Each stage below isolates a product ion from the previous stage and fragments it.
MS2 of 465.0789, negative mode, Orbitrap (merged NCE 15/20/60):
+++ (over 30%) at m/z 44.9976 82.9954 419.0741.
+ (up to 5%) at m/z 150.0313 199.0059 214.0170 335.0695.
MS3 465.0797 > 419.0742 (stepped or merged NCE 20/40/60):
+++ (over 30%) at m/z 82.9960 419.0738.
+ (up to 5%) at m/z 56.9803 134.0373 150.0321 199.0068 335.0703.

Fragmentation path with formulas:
C20H21N2O7S2- -(CH2O2)-> C19H19N2O5S2-
Precursor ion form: [M+HCOO]-. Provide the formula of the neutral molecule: C19H20N2O5S2. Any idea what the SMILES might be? c1c(S(=O)(=O)N2CC3CC2CC3NC(=O)c2cccs2)ccc2c1OCCO2.
